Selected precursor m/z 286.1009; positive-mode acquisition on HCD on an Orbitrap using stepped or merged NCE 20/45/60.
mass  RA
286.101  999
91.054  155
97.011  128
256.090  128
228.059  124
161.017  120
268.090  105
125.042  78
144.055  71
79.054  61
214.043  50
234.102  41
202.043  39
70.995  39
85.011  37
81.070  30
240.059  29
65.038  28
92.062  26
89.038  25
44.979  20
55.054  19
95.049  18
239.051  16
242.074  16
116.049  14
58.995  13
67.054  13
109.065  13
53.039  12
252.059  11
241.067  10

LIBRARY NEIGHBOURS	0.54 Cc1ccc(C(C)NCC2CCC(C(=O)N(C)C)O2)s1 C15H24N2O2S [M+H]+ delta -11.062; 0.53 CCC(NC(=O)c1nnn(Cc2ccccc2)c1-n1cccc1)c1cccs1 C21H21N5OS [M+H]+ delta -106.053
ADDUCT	[M+H]+
CANDIDATE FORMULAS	C15H15N3OS (+0.1 ppm), C11H18ClF2NO3 (-2.5 ppm), C10H10F3N7 (-4.8 ppm); 13 CHNOPSFCl formulas within 5 ppm
FORMULA	C15H15N3OS
GROUPS	benzene ring, pyrazole, thiazole
SMILES	c1ccc2c(-c3nc(C4CCOCC4)cs3)n[nH]c2c1
